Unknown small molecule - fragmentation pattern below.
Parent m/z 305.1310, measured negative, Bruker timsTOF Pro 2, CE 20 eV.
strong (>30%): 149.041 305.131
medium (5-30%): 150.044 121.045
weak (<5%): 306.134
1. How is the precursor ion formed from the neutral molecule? [M-H]-
2. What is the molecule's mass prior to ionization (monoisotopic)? 306.1380
3. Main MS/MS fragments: 149.041 C9H6FO-, 121.045 C8H6F-
4. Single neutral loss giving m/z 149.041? C7H12N2O2
5. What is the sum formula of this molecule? C16H19FN2O3
6. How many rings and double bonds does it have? 8
7. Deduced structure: O=C(NCCN1CCOCC1)C1=Cc2cc(F)ccc2OC1
